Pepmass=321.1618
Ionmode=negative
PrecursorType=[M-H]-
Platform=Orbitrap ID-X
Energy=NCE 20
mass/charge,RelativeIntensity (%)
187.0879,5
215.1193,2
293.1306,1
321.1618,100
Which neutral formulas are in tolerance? C15H25F3N2S (+0.1 ppm), C10H23FN8OS (-2.7 ppm), C19H27ClO2 (-2.7 ppm), C20H22N2O2 (+2.9 ppm), C14H24F2N2O4 (-4.2 ppm); 16 CHNOPSFCl formulas within 5 ppm
Assigned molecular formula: C20H22N2O2
Report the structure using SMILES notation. CCOc1ccc(CNC(=O)CCc2cccc3[nH]ccc23)cc1
Name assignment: N-[(4-ETHOXYPHENYL)METHYL]-3-(1H-INDOL-4-YL)PROPANAMIDE
